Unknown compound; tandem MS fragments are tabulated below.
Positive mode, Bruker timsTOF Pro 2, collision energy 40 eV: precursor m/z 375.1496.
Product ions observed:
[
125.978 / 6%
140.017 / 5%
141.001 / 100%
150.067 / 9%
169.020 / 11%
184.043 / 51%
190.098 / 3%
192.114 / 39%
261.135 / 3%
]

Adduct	[M+H]+
Neutral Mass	374.1413
Precursor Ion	C18H23N4O3S+
Fragments	261.135 C13H17N4O2+; 192.114 C10H14N3O+; 184.043 C8H10NO2S+; 150.067 C7H8N3O+; 141.001 C6H5O2S+; 140.017 C6H6NOS+
Formula	C18H22N4O3S
Rdbe	10
Smiles	COc1ccsc1C(=O)N1CCOC(c2ccnc(N3CCCC3)n2)C1
Name	4-(3-methoxythiophene-2-carbonyl)-2-[2-(pyrrolidin-1-yl)pyrimidin-4-yl]morpholine
